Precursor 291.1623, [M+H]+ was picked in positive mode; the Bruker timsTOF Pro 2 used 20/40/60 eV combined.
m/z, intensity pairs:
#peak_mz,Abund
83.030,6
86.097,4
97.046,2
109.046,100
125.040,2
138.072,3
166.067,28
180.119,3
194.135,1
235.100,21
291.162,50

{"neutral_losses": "C4H8 (butene) to 235.100", "formula": "C15H19FN4O", "groups": "amide; benzene ring; aryl fluoride", "name": "N-tert-butyl-N-[(4-fluorophenyl)methyl]-2-(1H-1,2,3-triazol-1-yl)acetamide", "smiles": "CC(C)(C)N(Cc1ccc(F)cc1)C(=O)Cn1ccnn1"}
